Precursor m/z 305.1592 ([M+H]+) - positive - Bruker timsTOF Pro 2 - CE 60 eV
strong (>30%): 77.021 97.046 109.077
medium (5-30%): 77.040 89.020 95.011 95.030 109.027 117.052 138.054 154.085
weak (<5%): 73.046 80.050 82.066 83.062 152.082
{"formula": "C13H19F3N4O", "smiles": "Cn1cc(CCNC(=O)N2CCCC(C(F)(F)F)C2)cn1", "name": "N-[2-(1-methyl-1H-pyrazol-4-yl)ethyl]-3-(trifluoromethyl)piperidine-1-carboxamide"}
